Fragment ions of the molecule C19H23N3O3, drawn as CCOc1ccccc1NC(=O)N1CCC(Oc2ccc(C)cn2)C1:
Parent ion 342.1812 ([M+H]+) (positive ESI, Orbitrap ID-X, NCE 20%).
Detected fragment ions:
- 342.1805 (150) [C19H24N3O3+],
- 233.1285 (208) [C13H17N2O2+],
- 205.0971 (1000) [C11H13N2O2+],
- 179.1179 (40) [C10H15N2O+],
- 162.0913 (65) [C10H12NO+],
- 135.0803 (32) [C9H11O+],
- 96.0442 (37) [C5H6NO+],
- 70.0650 (145) [C4H8N+]
